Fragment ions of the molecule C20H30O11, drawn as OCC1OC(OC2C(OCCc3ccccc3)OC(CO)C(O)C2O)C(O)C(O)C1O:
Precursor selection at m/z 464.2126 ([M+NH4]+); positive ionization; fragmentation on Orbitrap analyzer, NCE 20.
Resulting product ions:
<m_z>85.028 91.039 97.028 105.070 127.039 145.050 163.060 285.134 325.114</m_z>
<RelativeIntensity>38.8 2.8 8.0 2.0 27.0 100.0 41.8 8.5 7.1</RelativeIntensity>
<ann>"C4H5O2+" "C3H7O3+" "C5H5O2+" "C8H9+" "C6H7O3+" "C6H9O4+" "C6H11O5+" "C14H21O6+" "C12H21O10+"</ann>
